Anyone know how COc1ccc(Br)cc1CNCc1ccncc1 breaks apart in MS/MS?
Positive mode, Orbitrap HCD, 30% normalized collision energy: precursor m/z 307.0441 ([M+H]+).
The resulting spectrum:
198.975 100 C8H8BrO+
196.971 4
186.975 2 C7H8BrO+
170.980 7 C7H8Br+
168.964 6 C7H6Br+
120.057 3 C8H8O+
92.062 5 C7H8+
